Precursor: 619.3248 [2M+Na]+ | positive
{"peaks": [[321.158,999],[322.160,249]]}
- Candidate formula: C18H22N2O2
- Annotated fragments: 321.158 C18H22N2NaO2+
- What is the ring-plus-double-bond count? 9
- Instrument: Bruker timsTOF Pro 2
- CE: 40 eV
- CCS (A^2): 248.0
